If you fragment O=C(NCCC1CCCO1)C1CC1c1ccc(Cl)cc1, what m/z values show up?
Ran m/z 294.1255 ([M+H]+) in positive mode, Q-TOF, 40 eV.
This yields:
79.0545 (3%), 81.0700 (6%), 115.0545 (12%), 116.0623 (10%), 116.1075 (5%), 143.0497 (8%), 144.0577 (100%), 151.0315 (5%), 161.0157 (4%), 179.0265 (7%)
Collision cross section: 174.7
